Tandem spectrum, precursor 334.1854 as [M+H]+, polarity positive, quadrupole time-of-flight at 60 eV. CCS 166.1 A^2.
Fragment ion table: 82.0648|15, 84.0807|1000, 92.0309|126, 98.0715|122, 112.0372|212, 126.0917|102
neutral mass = 333.1776
fragments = 112.0372 C3H5F3N+, 92.0309 C3H4F2N+, 84.0807 C5H10N+
formula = C14H22F3N5O
groups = amide, secondary amine, piperidine, trifluoromethyl
smiles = Cc1nc(C)n(C2CCCN(C(=O)CCNCC(F)(F)F)C2)n1
name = 1-[3-(3,5-dimethyl-1H-1,2,4-triazol-1-yl)piperidin-1-yl]-3-[(2,2,2-trifluoroethyl)amino]propan-1-one
